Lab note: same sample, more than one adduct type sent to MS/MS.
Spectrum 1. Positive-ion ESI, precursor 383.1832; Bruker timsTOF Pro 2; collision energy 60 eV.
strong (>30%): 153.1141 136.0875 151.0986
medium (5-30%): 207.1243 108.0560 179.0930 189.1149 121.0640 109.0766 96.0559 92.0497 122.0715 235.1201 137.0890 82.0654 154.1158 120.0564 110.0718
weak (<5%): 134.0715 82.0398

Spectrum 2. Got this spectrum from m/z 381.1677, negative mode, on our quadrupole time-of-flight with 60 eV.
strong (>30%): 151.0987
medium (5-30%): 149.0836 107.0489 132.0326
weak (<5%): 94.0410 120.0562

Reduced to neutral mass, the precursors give 382.1759 from 383.1832 as [M+H]+; 382.1750 from 381.1677 as [M-H]-.
formula	C19H22N6O3
fragments	from the [M-H]- precursor, 151.0987 C7H11N4-; 149.0836 C7H9N4-; 107.0489 C7H7O-; 94.0410 C4H4N3-
smiles	COc1ccc(-c2noc(CCC(=O)N3CCC(c4nnc[nH]4)CC3)n2)cc1
name	3-[3-(4-methoxyphenyl)-1,2,4-oxadiazol-5-yl]-1-[4-(4H-1,2,4-triazol-3-yl)piperidin-1-yl]propan-1-one
